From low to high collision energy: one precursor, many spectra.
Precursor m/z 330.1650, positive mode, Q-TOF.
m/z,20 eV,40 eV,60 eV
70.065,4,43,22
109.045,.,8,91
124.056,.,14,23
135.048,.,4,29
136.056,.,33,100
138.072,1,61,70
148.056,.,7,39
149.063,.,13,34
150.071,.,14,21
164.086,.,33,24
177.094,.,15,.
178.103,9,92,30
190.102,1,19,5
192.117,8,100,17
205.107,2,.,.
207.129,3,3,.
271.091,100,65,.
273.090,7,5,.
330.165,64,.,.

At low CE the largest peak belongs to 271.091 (C12H16FN2O2S+); by high CE, 136.056 (C8H7FN+) is largest.
- Selected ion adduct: [M+H]+
- Label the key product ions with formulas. 271.091 C12H16FN2O2S+, 192.117 C7H18N3OS+, 190.102 C12H13FN+, 178.103 C11H13FN+, 164.086 C10H11FN+, 150.071 C9H9FN+, 148.056 C9H7FN+, 138.072 C8H9FN+
- What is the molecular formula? C15H24FN3O2S
- Can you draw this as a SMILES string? Cc1cc(F)ccc1N1CCCC(NS(=O)(=O)NC(C)C)C1
